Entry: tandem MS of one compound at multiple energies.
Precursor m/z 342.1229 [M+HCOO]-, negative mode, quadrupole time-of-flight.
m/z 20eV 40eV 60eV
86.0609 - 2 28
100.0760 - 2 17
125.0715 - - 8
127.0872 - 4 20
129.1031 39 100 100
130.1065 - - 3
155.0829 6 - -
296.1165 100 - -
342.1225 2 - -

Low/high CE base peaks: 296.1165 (C14H19ClN3O2-) / 129.1031 (C6H13N2O-).
{"formula": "C14H20ClN3O2", "smiles": "CC(C)C(=O)NCCNC(=O)NCc1ccccc1Cl"}
